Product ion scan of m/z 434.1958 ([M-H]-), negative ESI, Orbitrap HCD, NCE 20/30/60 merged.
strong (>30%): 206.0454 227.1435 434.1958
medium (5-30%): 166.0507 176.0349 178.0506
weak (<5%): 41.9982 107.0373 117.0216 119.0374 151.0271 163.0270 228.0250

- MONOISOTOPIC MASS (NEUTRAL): 435.2046
- Formula, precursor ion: C26H28NO5-
- Main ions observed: 227.1435 C16H19O-, 206.0454 C10H8NO4-, 178.0506 C9H8NO3-, 176.0349 C9H6NO3-, 166.0507 C8H8NO3-, 151.0271 C7H5NO3-, 107.0373 C6H5NO-
- Which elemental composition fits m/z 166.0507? C8H8NO3-
- Precursor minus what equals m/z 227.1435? C10H9NO4
- What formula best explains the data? C26H29NO5
- How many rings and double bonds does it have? 13
- What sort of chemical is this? Benzoic acids and derivatives
- Groups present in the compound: ester, amide, phenol, methoxy, benzene ring
- What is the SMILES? COC(=O)c1ccc(O)c(NC(=O)COc2ccc(C34CC5CC(CC(C5)C3)C4)cc2)c1
